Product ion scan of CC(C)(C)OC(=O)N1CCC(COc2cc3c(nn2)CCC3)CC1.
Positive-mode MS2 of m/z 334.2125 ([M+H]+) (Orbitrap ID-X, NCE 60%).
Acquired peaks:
{"peak_mz": [44.049,56.049,57.070,69.070,98.096,137.071,142.086], "intensity": [0.02,0.03,0.04,0.03,1.00,0.35,0.55], "label": ["C2H6N+","C3H6N+","C4H9+","C5H9+","C6H12N+","C7H9N2O+","C7H12NO2+"]}
